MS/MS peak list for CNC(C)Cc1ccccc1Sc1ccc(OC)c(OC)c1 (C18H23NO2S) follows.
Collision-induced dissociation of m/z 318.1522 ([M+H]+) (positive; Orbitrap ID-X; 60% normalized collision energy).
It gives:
(77.039 102) (95.049 722) (105.070 450) (115.054 175) (116.062 463) (123.044 706) (125.060 59) (134.018 969) (138.068 999) (149.042 727) (150.068 52) (154.008 78) (165.091 104) (169.032 239) (227.053 369) (243.047 126)
